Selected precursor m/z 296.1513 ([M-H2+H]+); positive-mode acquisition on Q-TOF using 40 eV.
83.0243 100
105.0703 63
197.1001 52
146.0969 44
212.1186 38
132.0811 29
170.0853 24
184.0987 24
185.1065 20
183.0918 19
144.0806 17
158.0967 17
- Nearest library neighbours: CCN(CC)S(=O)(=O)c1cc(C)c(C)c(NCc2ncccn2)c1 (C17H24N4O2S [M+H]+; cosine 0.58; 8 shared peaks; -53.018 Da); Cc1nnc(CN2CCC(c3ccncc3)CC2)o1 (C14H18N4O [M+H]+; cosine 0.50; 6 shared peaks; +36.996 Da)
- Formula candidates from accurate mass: C13H20FN5O2 (-1.4 ppm), C16H19N5O (+2.4 ppm), C13H25F2NO2S (+7.6 ppm); 20 CHNOPSFCl formulas within 10 ppm
- Neutral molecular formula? C16H19N5O
- Can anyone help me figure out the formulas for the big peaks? 212.1186 C13H14N3+, 185.1065 C12H13N2+, 184.0987 C12H12N2+, 183.0918 C12H11N2+, 170.0853 C11H10N2+, 105.0703 C8H9+, 83.0243 C3H3N2O+
- Please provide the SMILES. n1(-c2cc(C)ccc2C)ncc(NCc2nc(C)no2)c1C
